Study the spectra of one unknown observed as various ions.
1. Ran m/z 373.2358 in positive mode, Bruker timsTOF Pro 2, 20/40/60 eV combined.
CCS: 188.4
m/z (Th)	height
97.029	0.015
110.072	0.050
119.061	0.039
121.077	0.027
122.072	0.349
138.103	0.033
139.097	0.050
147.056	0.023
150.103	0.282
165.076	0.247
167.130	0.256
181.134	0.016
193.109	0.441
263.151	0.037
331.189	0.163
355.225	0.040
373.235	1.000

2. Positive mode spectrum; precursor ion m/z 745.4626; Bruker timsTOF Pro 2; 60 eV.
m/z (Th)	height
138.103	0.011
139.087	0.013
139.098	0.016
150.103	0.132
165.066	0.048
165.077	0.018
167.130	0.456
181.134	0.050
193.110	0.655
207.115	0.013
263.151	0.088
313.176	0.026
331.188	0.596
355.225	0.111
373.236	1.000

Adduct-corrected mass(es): 372.2285 from 373.2358 as [M+H]+, 372.2277 from 745.4626 as [2M+H]+.
Question: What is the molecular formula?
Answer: C19H28N6O2
Question: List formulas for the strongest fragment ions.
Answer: from the [M+H]+ precursor, 193.109 C9H13N4O+; 167.130 C8H15N4+; 165.076 C7H9N4O+; 150.103 C8H12N3+; 122.072 C6H8N3+
Question: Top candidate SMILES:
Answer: CC(C)n1nccc1C1OCCC1C(=O)NCc1nnc(C2CCC2)n1C
